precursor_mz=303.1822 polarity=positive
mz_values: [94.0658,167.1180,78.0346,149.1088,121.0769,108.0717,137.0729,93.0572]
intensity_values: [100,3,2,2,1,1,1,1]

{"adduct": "[M+H]+", "neutral_mass": "302.1743", "formula": "C16H22N4O2", "precursor_ion": "C16H23N4O2+", "smiles": "Cn1cc(C2OCCCC2C(=O)NCc2cccn2C)cn1", "instrument": "Bruker timsTOF Pro 2", "collision_energy": "40 eV", "ccs": "166.0"}
